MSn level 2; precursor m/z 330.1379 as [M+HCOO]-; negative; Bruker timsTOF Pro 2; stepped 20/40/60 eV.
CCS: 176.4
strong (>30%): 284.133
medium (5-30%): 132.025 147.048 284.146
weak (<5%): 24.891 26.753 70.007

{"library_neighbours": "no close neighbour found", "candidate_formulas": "C12H25F2NS2 (+0.2 ppm), C14H23NO3S (-0.6 ppm), C12H17F2N5O (-1.5 ppm), C15H16FN5 (+2.5 ppm), C14H20FNO4 (+7.2 ppm); 21 CHNOPSFCl formulas within 10 ppm", "formula": "C14H23NO3S", "fragments": "284.133 C14H22NO3S-, 147.048 C6H11O2S-, 132.025 C5H8O2S-", "smiles": "CS(=O)(=O)CC1(CC(=O)NC(C2CC2)C2CC2)CC1"}
